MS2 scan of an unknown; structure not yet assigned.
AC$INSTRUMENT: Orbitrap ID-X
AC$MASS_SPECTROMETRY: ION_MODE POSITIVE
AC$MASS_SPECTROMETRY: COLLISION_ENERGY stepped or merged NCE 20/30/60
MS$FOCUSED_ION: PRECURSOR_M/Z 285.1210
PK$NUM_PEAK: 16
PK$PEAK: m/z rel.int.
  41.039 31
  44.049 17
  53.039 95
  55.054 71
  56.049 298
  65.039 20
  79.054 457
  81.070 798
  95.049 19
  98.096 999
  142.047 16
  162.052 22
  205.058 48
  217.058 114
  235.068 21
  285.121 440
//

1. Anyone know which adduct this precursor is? [M+H-H2O]+
2. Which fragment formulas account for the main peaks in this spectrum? 217.058 C9H8F3N2O+; 98.096 C6H12N+; 81.070 C6H9+; 79.054 C6H7+; 56.049 C3H6N+
3. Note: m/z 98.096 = C6H12N+
4. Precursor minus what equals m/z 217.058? C5H8
5. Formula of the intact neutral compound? C14H17F3N2O2
6. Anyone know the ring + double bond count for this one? 6
7. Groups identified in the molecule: alcohol, urea, benzene ring, trifluoromethyl
8. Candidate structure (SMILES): O=C(NCCC(O)C1CC1)Nc1cccc(C(F)(F)F)c1
